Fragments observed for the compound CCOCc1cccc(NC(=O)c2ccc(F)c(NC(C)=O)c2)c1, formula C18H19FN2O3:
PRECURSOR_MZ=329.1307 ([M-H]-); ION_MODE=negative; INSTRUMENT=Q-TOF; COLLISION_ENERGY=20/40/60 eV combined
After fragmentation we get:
(309.1247, 100)
(329.1309, 67)
(132.0461, 39)
(287.1203, 15)
(152.0527, 7)
(150.0933, 5)
(131.0379, 5)
(118.0297, 3)
(90.0355, 2)
CCS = 186.5
